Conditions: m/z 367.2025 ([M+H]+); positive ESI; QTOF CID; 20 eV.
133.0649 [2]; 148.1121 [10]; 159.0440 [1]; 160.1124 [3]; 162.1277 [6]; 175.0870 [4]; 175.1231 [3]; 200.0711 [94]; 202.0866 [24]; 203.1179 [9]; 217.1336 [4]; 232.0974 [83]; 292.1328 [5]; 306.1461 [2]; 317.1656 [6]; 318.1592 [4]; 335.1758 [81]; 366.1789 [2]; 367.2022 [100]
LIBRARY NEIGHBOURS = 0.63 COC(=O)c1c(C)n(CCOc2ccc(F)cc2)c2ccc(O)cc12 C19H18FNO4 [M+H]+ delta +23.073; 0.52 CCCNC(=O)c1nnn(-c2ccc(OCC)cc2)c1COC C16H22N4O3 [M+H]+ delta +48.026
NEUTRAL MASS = 366.1943
FORMULA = C22H26N2O3
FRAGMENTS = 335.1758 C21H23N2O2+, 232.0974 C13H14NO3+, 202.0866 C12H12NO2+, 200.0711 C12H10NO2+, 148.1121 C10H14N+
SMILES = CCN(CCNC(=O)c1oc2ccccc2c1COC)c1cccc(C)c1
NAME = N-{2-[ethyl(3-methylphenyl)amino]ethyl}-3-(methoxymethyl)-1-benzofuran-2-carboxamide
